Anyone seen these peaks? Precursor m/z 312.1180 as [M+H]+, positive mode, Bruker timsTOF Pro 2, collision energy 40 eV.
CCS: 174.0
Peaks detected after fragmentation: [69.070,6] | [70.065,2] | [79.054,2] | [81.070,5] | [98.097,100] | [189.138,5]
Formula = C14H18FN3O2S
Groups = secondary amine, nitrile, sulfonamide, benzene ring, aryl fluoride
Name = N-(azepan-4-yl)-3-cyano-5-fluoro-N-methylbenzene-1-sulfonamide
Smiles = CN(C1CCCNCC1)S(=O)(=O)c1cc(F)cc(C#N)c1
